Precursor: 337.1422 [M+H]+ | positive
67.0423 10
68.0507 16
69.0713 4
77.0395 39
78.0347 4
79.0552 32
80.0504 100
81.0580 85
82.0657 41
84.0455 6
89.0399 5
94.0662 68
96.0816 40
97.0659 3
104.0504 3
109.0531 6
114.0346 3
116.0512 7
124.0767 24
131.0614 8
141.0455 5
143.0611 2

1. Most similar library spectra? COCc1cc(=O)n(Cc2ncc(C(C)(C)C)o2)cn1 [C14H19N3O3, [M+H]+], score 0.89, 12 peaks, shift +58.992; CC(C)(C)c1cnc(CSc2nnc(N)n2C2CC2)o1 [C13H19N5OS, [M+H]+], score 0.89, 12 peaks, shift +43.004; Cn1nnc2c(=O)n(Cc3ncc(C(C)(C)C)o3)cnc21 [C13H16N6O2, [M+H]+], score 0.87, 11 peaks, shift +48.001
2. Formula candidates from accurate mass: C14H22F6S (+0.8 ppm), C11H24ClF3N4S (-3.9 ppm), C17H16N6O2 (+4.3 ppm), C22H16N4 (-7.7 ppm); 61 CHNOPSFCl formulas within 10 ppm
3. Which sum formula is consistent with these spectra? C17H16N6O2
4. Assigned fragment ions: 124.0767 C7H10NO+, 96.0816 C6H10N+, 94.0662 C6H8N+, 82.0657 C5H8N+, 81.0580 C5H7N+, 80.0504 C5H6N+, 79.0552 C6H7+, 77.0395 C6H5+
5. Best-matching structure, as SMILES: CC(C)c1cnc(Cn2cnc3c(nnn3-c3ccccc3)c2=O)o1
6. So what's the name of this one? 3-phenyl-6-{[5-(propan-2-yl)-1,3-oxazol-2-yl]methyl}-3H,6H,7H-[1,2,3]triazolo[4,5-d]pyrimidin-7-one
7. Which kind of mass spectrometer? Bruker timsTOF Pro 2
8. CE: 60 eV
